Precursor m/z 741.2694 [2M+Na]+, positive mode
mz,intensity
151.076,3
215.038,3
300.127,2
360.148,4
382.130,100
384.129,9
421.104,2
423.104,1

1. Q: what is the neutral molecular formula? C16H25NO6S
2. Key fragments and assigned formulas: 382.130 C16H25NNaO6S+
3. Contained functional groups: ester; methoxy; sulfonamide; benzene ring
4. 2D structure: CCCC(C)(NS(=O)(=O)c1cc(OC)c(OC)cc1C)C(=O)OC
5. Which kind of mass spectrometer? Bruker timsTOF Pro 2
6. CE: 20/40/60 eV combined
7. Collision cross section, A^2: 271.2
